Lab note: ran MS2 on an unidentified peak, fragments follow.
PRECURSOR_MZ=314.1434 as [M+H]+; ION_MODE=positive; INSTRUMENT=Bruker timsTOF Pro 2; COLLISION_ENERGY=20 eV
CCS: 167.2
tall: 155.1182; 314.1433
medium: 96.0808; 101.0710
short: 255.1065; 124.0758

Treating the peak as [M+H]+ leaves a neutral of 314.1434 - 1.0073 = 313.1361 Da.
Mass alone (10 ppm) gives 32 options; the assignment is C15H21ClFN3O, error +1.3 ppm, RDBE 6.
Fragment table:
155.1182 C8H15N2O+, loss of C7H7ClFN
101.0710 C4H9N2O+, loss of C11H13ClFN
96.0808 C6H10N+, loss of C9H12ClFN2O
Observed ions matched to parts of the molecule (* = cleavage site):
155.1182 *C1CCN(CC(=O)NC)CC1
96.0808 *CN1CCC(*)CC1
The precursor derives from 2-(4-{[(2-chloro-6-fluorophenyl)methyl]amino}piperidin-1-yl)-N-methylacetamide (C15H21ClFN3O), SMILES C(NC1CCN(CC(=O)NC)CC1)c1c(F)cccc1Cl.
